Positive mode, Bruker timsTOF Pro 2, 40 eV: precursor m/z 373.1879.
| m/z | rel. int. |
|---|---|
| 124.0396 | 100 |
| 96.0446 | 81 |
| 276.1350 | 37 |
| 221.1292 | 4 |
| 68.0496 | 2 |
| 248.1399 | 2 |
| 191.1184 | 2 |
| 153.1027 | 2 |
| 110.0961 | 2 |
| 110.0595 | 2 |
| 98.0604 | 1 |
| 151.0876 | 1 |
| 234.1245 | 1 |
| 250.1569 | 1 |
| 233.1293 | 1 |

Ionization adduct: [M+H]+
What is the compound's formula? C19H24N4O4
Elucidated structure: Cc1nc(C)c(C(=O)N2CC3CCCN(C(=O)c4oc(C)nc4C)C3C2)o1
